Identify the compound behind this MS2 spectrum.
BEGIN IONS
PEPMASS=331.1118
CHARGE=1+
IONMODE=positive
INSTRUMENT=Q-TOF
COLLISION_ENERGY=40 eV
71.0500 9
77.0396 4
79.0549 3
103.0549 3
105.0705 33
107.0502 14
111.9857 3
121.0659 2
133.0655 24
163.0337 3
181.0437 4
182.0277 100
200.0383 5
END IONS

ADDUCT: [M+H]+
FORMULA: C17H18N2O3S
SMILES: O=C(NC1COc2ccccc2C1)c1csc(C2CCCO2)n1
NAME: N-(3,4-dihydro-2H-1-benzopyran-3-yl)-2-(oxolan-2-yl)-1,3-thiazole-4-carboxamide
